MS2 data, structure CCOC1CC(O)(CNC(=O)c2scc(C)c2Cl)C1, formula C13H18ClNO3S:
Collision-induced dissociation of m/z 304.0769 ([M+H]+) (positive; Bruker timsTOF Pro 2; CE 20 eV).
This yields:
#m/z	Height %	assignment
82.066	18	C5H8N+
158.967	100	C6H4ClOS+
240.025	25	C11H11ClNOS+
286.067	4	C13H17ClNO2S+
304.078	2	C13H19ClNO3S+
CCS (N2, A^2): 167.3
